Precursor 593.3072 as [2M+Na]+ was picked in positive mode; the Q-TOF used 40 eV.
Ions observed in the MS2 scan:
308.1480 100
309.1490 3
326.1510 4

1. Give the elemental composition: C14H23NO5
